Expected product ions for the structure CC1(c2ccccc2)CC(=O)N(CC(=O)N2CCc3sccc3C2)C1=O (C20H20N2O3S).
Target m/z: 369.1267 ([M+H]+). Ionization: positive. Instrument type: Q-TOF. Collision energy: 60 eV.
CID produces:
# strong (over 30%)
91.055 [C7H7+]	117.070 [C9H9+]	123.027 [C7H7S+]	131.049 [C9H7O+]
# medium (5 to 30%)
77.039 [C6H5+]	79.054 [C6H7+]	103.055 [C8H7+]	111.027 [C6H7S+]	115.055 [C9H7+]	131.086 [C10H11+]	145.065 [C10H9O+]
# weak (up to 5%)
97.011 [C5H5S+]	105.070 [C8H9+]	129.070 [C10H9+]	132.081 [C9H10N+]	140.053 [C7H10NS+]	174.092 [C11H12NO+]
